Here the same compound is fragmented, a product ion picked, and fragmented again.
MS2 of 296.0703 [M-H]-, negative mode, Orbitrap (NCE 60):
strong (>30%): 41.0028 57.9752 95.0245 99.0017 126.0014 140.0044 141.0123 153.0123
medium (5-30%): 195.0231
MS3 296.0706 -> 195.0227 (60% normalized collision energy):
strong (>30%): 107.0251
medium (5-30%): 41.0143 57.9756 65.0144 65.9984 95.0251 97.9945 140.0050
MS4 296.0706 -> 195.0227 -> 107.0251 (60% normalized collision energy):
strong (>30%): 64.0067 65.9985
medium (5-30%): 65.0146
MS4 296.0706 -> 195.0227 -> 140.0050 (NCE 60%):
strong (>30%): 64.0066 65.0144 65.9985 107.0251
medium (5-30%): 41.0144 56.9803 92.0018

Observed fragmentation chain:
C12H14N3O4S- -(C4H7NO2)-> C8H7N2O2S- -(C3H4OS)-> C5H3N2O-
C12H14N3O4S- -(C4H7NO2)-> C8H7N2O2S- -(C3H3O)-> C5H4N2OS-
1. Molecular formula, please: C12H15N3O4S
2. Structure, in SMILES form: CC(=O)N1CC(C(=O)Nc2ncc(C3(O)COC3)s2)C1
